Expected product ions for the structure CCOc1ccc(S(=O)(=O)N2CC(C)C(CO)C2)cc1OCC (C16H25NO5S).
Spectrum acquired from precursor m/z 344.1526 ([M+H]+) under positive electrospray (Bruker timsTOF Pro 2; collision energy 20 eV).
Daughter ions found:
high: 165.0917 229.0537 344.1536. mid: 98.0971 114.0918 181.0869 231.0500 326.1433. low: 153.0554 178.0532.
Ion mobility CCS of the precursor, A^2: 182.4
